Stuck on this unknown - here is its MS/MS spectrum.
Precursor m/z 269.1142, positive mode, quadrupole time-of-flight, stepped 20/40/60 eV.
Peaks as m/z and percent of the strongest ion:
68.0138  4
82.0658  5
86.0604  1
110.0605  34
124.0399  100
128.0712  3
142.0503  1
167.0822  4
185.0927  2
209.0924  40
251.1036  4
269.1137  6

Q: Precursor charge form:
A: [M+H]+
Q: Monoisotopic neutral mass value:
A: 268.1059
Q: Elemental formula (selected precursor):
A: C12H17N2O5+
Q: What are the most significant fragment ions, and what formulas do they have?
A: 251.1036 C12H15N2O4+, 209.0924 C10H13N2O3+, 167.0822 C8H11N2O2+, 124.0399 C6H6NO2+, 110.0605 C6H8NO+, 82.0658 C5H8N+, 68.0138 C3H2NO+
Q: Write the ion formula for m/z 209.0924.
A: C10H13N2O3+
Q: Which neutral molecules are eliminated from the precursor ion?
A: H2O (water) to 251.1036, C2H4O2 (acetic acid) to 209.0924
Q: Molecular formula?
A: C12H16N2O5
Q: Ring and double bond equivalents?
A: 6
Q: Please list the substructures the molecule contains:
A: carboxylic acid, amide, morpholine
Q: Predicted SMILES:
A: N1(C(=O)c2ncoc2CC)CCOC(CC(=O)O)C1
